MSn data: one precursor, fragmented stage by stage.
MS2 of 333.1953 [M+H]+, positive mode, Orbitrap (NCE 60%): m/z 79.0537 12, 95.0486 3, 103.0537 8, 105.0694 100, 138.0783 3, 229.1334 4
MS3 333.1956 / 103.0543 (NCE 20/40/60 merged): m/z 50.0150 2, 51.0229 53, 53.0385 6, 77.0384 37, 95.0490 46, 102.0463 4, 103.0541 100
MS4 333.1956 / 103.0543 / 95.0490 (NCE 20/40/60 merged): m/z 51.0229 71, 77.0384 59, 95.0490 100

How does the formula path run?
C22H25N2O+, minus C14H18N2O gives C8H7+
FORMULA: C22H24N2O
SMILES: Cc1cc(NCCc2ccccc2)cc(=O)n1CCc1ccccc1
